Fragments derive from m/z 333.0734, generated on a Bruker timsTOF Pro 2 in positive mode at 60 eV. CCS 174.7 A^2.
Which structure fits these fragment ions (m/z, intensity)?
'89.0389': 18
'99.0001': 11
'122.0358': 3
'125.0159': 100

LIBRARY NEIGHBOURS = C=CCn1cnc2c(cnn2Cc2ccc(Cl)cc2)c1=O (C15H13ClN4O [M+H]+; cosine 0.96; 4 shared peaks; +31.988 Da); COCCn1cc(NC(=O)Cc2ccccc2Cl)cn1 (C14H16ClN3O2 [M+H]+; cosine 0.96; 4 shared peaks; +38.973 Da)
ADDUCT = [M+H]+
FORMULA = C13H12ClF3N4O
PRECURSOR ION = C13H13ClF3N4O+
FRAGMENTS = 89.0389 C7H5+
GROUPS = urea, benzene ring, pyrazole, trifluoromethyl, aryl chloride
SMILES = O=C(NCc1ccc(Cl)cc1)Nc1cnn(CC(F)(F)F)c1
